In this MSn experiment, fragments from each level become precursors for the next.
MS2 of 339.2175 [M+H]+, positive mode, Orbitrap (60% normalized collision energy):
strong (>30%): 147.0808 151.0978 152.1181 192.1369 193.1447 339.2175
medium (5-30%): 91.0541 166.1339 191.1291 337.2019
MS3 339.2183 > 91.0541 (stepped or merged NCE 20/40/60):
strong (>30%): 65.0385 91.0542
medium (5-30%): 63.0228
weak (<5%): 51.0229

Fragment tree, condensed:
C20H27N4O+ -(C13H20N4O)-> C7H7+
1. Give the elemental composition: C20H26N4O
2. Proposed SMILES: c1cccc(CCCC(=O)Nc2c(C)nc(N3CCCC3)nc2C)c1
